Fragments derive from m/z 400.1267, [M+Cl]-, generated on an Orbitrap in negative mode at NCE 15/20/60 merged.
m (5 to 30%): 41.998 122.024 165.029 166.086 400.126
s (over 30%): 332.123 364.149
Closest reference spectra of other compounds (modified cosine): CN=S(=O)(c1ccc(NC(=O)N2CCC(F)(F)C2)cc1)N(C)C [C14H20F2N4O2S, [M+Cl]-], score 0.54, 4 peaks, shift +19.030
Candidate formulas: C12H24ClN7O4 (-1.5 ppm), C20H28ClNOS (-2.0 ppm), C14H27ClF3NO4 (-2.1 ppm), C13H27F4N3S2 (-2.6 ppm), C17H23N3O6 (-3.8 ppm); 36 CHNOPSFCl formulas within 5 ppm
Best-fit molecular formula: C17H23N3O6
MS2 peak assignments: 364.149 C17H22N3O6-; 332.123 C16H18N3O5-; 165.029 C7H5N2O3-; 122.024 C6H4NO2-; 41.998 CNO-
Structure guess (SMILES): C(=O)(CCNC(=O)c1ccc([N+](=O)[O-])cc1)NC(CC(C)C)C(=O)OC
